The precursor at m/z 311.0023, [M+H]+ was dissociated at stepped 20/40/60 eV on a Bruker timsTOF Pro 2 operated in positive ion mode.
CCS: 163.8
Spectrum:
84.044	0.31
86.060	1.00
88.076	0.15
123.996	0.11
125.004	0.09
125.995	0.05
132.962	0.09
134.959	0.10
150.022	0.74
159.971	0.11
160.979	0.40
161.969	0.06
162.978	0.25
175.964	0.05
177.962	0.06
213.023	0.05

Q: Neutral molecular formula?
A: C10H12Cl2N2O3S
Q: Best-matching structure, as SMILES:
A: c1(Cl)cc(Cl)cc(NS(=O)(=O)N2CCOCC2)c1
